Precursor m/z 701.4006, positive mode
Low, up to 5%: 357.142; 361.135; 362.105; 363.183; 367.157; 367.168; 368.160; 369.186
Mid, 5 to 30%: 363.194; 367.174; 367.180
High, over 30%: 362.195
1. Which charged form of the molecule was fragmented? [2M+Na]+
2. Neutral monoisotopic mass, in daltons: 339.2059
3. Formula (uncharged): C19H25N5O
4. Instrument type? Bruker timsTOF Pro 2
5. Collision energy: 20 eV
6. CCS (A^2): 263.5
